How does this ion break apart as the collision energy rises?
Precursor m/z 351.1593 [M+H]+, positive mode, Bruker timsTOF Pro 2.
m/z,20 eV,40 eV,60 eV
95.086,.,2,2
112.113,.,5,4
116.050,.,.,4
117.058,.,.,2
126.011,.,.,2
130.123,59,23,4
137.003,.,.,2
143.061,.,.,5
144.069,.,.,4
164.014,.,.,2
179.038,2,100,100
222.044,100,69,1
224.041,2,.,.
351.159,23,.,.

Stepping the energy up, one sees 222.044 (C10H9ClN3O+) lose its lead to 179.038 (C9H8ClN2+).
Main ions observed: 222.044 C10H9ClN3O+, 179.038 C9H8ClN2+, 130.123 C7H16NO+
So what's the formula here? C17H23ClN4O2
Proposed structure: Cn1c(CNC(=O)N2CCCC(C)(CO)C2)nc2cccc(Cl)c21
